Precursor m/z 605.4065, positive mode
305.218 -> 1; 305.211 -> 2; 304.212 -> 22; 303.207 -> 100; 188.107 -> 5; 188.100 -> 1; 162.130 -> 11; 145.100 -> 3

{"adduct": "[2M+H]+", "formula": "C18H26N2O2", "fragments": "303.207 C18H27N2O2+; 188.107 C12H14NO+; 145.100 C11H13+", "smiles": "C1C(Cc2ccccc2)CCN1C(=O)NC1CCC(O)CC1", "name": "3-benzyl-N-[(1r,4r)-4-hydroxycyclohexyl]pyrrolidine-1-carboxamide", "instrument": "Bruker timsTOF Pro 2", "collision_energy": "40 eV", "ccs": "257.5"}
